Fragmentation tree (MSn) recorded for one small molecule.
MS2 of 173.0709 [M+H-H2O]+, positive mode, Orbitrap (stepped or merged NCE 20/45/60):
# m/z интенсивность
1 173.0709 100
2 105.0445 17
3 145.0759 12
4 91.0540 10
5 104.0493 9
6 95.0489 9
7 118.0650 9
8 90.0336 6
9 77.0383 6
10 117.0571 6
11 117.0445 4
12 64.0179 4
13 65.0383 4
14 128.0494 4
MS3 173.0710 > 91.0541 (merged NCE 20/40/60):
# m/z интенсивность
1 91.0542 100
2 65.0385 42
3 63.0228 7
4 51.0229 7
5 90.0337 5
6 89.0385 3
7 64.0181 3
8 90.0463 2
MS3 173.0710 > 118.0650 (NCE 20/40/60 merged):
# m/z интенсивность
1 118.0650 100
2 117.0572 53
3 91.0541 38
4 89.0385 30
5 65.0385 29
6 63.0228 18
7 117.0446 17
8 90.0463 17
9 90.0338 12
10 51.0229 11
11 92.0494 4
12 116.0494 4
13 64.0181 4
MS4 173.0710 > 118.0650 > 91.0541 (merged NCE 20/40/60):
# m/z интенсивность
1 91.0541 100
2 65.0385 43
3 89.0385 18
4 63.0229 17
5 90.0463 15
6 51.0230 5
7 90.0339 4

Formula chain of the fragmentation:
C10H9N2O+ -(C2HNO)-> C8H8N+ -(CHN)-> C7H7+
Formula	C10H10N2O2
Smiles	Cc1cc(C)n2ccc(C(=O)O)c2n1
Name	2,4-dimethylpyrrolo[1,2-a]pyrimidine-8-carboxylic acid
